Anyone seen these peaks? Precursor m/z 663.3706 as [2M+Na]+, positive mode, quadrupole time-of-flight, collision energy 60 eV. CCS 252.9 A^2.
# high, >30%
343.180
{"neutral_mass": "320.1900", "formula": "C18H25FN2O2"}
